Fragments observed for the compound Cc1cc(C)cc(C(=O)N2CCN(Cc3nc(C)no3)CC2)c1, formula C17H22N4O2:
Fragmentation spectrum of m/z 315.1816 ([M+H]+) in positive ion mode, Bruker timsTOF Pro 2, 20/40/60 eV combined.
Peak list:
strong (>30%): 231.1497 [C14H19N2O+] 133.0658 [C9H9O+] 105.0707 [C8H9+]
medium (5-30%): 103.0550 [C8H7+] 79.0546 77.0389 [C6H5+]
weak (<5%): 315.1810 [C17H23N4O2+]
